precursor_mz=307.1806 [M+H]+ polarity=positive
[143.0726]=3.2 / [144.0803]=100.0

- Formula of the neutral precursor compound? C20H22N2O
- Give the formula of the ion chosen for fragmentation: C20H23N2O+
- Label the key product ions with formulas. 144.0803 C10H10N+, 143.0726 C10H9N+
- rdbe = 11
- Proposed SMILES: Cc1cc2cc(CNC(=O)CCCc3ccccc3)ccc2[nH]1
- Instrument: Orbitrap ID-X
- Collision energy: 60% (normalized)
